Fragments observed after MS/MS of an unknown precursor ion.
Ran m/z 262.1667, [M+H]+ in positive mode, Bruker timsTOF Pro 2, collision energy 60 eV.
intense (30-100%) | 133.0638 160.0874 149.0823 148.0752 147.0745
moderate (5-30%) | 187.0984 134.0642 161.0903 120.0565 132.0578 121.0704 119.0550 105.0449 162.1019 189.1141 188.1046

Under [M+H]+, neutral M equals 262.1667 - 1.0073 = 261.1594 Da.
Accurate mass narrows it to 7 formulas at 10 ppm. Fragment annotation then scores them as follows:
C13H19N5O +1.8 ppm, 77%
C10H20FN5O2 -2.6 ppm, 17%
C11H24N3O2P -4.6 ppm, 12%
C12H23NO5 +6.9 ppm, 22%
Formula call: C13H19N5O | +1.8 ppm | RDBE 7
Going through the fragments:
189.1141 C10H13N4+, loss of C3H7NO
187.0984 C10H11N4+, loss of C3H9NO
149.0823 C7H9N4+, loss of C6H11NO
132.0578 C7H6N3+, loss of C6H14N2O
120.0565 C6H6N3+, loss of C7H14N2O
Fragment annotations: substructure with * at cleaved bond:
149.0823 *Nc1ccnc2c1cnn2C
132.0578 *c1ccnc2c1cnn2C
120.0565 *c1ccnc2c1cnn2*
The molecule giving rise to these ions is CNC(=O)C(Nc1ccnc2c1cnn2C)C(C)C (C13H19N5O).
